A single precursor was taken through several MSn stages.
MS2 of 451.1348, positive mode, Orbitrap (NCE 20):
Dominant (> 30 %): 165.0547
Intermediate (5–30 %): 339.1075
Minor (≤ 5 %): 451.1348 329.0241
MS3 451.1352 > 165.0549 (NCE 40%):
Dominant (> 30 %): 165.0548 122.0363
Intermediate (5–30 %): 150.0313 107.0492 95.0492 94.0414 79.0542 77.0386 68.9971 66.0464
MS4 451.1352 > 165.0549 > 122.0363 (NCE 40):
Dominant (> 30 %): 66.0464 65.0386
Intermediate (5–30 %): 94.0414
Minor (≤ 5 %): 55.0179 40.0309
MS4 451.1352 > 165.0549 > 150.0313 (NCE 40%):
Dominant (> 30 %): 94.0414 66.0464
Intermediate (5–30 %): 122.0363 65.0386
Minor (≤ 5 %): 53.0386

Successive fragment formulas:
C20H23N2O10+ -(C11H14N2O7)-> C9H9O3+ -(C2H3O)-> C7H6O2+
C20H23N2O10+ -(C11H14N2O7)-> C9H9O3+ -(CH3)-> C8H6O3+
{"adduct": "[M+H]+", "formula": "C20H22N2O10", "class": "Nucleosides, nucleotides, and analogues / Pyrimidine nucleosides", "name": "kipukasin B", "smiles": "COc1cc(O)cc(C)c1C(=O)OC1C(CO)OC(n2ccc(=O)[nH]c2=O)C1OC(C)=O"}
